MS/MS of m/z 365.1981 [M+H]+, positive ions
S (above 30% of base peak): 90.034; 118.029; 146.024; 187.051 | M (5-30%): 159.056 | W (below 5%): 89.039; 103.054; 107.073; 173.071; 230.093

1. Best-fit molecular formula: C21H24N4O2
2. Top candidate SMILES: CCN(CCNC(=O)c1ccc(-c2nnc(C)o2)cc1)c1ccccc1C
3. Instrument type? Bruker timsTOF Pro 2
4. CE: 60 eV
5. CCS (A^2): 196.6
